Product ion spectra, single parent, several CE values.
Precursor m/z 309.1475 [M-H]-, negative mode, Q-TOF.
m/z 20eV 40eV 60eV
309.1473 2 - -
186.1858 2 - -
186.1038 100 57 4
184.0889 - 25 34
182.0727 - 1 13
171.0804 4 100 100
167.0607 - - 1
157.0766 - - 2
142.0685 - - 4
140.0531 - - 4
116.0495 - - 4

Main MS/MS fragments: 186.1038 C11H12N3-. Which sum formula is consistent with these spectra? C16H18N6O. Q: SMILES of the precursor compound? Cc1ccccc1-c1cc(NC(=O)Nc2cnn(C)c2)n(C)n1.
